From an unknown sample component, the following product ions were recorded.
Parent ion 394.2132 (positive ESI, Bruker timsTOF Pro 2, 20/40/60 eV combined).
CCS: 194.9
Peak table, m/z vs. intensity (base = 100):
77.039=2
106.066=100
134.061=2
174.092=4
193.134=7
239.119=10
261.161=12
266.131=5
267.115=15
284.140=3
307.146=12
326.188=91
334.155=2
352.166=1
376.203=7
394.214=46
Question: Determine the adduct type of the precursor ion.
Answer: [M+H]+
Question: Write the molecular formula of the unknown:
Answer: C23H27N3O3
Question: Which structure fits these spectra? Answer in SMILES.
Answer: CC(C)NC(=O)Cc1ccc(NC(=O)Cc2ccc(NC(=O)C3CC3)cc2)cc1
